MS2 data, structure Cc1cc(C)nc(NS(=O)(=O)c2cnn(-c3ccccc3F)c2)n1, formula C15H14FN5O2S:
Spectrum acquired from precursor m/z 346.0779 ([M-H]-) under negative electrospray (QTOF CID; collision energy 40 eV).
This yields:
strong (>30%) | 141.046 [C9H5N2-] 161.053 [C9H6FN2-]
medium (5-30%) | 106.041 [C5H4N3-] 159.035
weak (<5%) | 105.046 [C6H5N2-] 110.041 220.076 255.110
CCS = 182.1
